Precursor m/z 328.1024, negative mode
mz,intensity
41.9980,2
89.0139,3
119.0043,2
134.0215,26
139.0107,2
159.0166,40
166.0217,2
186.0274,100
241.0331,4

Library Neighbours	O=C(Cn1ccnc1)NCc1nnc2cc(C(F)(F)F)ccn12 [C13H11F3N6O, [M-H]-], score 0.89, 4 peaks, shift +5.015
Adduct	[M-H]-
Neutral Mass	329.1100
Formula	C13H14F3N5O2
Smiles	O=C(NCc1nnc2cc(C(F)(F)F)ccn12)N1CCOCC1
Instrument	Orbitrap ID-X
Collision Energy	NCE 60%
